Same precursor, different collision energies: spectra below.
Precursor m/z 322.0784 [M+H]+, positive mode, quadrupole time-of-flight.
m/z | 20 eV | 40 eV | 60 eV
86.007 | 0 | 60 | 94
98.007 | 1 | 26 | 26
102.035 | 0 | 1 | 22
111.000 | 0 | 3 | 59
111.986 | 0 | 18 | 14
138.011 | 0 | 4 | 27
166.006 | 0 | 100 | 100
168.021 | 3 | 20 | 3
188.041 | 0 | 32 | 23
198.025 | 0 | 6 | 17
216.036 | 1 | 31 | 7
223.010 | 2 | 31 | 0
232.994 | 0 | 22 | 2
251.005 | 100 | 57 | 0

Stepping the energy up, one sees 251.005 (C11H8ClN2OS+) lose its lead to 166.006 (C8H5ClNO+).
Fragments: 251.005 C11H8ClN2OS+, 232.994 C11H6ClN2S+, 223.010 C10H8ClN2S+, 198.025 C11H6N2S+, 188.041 C10H8N2S+, 168.021 C8H7ClNO+, 166.006 C8H5ClNO+, 138.011 C7H5ClN+
Formula: C15H16ClN3OS
Smiles: O=C(c1cc(Cl)ccc1NCc1nccs1)N1CCCC1
